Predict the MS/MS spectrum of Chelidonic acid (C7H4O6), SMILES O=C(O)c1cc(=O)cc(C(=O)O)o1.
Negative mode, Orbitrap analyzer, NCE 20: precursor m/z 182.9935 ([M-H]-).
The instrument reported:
mass_to_charge: [41.0029, 67.0185, 139.0032]
y: [82, 1000, 206]
ann: [null, "C4H3O-", "C6H3O4-"]
